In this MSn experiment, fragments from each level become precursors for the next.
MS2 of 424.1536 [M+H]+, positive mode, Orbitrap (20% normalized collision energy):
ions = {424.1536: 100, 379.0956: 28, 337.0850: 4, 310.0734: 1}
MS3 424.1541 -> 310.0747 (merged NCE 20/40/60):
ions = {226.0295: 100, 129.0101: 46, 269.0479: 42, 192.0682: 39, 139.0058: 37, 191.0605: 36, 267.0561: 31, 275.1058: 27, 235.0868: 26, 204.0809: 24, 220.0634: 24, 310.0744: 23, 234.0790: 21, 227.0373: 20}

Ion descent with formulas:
C22H23ClN5O2+ -(C5H10N2O)-> C17H13ClN3O+
formula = C22H22ClN5O2
class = Organoheterocyclic compounds > Benzodiazepines > 1,4-benzodiazepines
smiles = CCNC(=O)CC1N=C(c2ccc(Cl)cc2)c2cc(OC)ccc2-n2c(C)nnc21
